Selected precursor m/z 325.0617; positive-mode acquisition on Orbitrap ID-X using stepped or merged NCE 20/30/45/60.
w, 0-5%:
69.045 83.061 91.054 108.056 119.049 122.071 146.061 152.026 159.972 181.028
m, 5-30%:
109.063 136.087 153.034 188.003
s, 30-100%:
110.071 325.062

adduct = [M+H]+
neutral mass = 324.0545
formula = C14H14Cl2N4O
fragments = 188.003 C8H8Cl2N+; 136.087 C7H10N3+; 122.071 C6H8N3+; 110.071 C5H8N3+; 109.063 C5H7N3+
groups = amide; benzene ring; imidazole; aryl chloride
smiles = c1cn2c(n1)N(C(C)C(=O)Nc1cc(Cl)ccc1Cl)CC2
